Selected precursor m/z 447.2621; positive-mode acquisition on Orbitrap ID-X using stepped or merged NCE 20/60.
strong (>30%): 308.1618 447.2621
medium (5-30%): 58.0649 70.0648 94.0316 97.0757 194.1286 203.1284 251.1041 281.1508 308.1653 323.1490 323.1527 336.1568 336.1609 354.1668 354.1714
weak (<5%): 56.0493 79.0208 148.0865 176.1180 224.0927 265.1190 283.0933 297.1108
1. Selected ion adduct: [M+H]+
2. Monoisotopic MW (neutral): 446.2543
3. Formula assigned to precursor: C24H31N8O+
4. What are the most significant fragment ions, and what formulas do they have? 336.1568 C17H18N7O+, 323.1490 C16H17N7O+, 308.1618 C16H18N7+, 97.0757 C5H9N2+, 70.0648 C4H8N+
5. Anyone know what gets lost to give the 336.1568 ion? C7H13N
6. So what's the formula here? C24H30N8O
7. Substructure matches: lactam; tertiary amine; aniline nitrogen; pyridine; piperazine; pyrimidine
8. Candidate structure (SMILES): CN1CCN(c2ccc(Nc3ncc4cc5n(c4n3)C3(CCCCC3)CNC5=O)nc2)CC1
9. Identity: Trilaciclib
